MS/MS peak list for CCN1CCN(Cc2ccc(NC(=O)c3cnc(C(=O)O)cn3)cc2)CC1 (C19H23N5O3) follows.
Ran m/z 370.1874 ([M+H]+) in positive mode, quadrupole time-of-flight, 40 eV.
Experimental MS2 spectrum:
High: 212.083 [C12H10N3O+]. Mid: 79.030 [C4H3N2+] / 107.025 [C5H3N2O+] / 107.050 / 184.088 [C11H10N3+] / 256.073 [C13H10N3O3+]. Low: 106.066 [C7H8N+] / 115.124 [C6H15N2+] / 157.077 [C10H9N2+].
CCS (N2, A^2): 202.9
